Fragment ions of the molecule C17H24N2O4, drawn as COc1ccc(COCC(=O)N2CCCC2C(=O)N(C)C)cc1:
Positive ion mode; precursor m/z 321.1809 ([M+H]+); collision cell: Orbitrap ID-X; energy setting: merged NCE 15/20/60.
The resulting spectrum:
{78.0461, 6.4}
{91.0539, 6.9}
{95.0488, 7.1}
{121.0644, 100.0}
